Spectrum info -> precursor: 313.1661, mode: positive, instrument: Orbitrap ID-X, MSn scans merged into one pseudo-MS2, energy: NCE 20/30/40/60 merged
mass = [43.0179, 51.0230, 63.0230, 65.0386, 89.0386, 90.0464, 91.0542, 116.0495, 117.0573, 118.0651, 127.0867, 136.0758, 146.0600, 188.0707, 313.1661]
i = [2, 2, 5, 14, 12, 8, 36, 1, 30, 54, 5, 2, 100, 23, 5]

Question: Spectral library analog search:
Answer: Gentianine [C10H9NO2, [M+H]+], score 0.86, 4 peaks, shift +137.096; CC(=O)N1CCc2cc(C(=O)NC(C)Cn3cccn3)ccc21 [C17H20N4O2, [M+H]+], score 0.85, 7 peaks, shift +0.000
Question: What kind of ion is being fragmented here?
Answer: [M+H]+
Question: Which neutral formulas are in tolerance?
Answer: C17H20N4O2 (+0.6 ppm), C17H28OS2 (+2.1 ppm), C14H24ClF3N2 (+2.6 ppm), C12H20F4N4O (+4.8 ppm), C16H24O6 (+4.9 ppm); 16 CHNOPSFCl formulas within 5 ppm
Question: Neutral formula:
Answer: C17H20N4O2
Question: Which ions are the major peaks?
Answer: 188.0707 C11H10NO2+, 146.0600 C9H8NO+, 118.0651 C8H8N+, 117.0573 C8H7N+, 91.0542 C7H7+
Question: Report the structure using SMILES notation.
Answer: CC(=O)N1CCc2cc(C(=O)Nc3c(C)c(C)nn3C)ccc21
